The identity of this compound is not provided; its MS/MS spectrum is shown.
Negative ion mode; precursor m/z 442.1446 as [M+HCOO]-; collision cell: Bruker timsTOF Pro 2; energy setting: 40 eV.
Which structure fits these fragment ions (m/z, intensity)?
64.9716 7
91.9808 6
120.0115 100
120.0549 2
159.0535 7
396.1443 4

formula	C21H23N3O3S
smiles	O=C(NCCN1CCCS1(=O)=O)c1cn(Cc2ccccc2)c2ccccc12
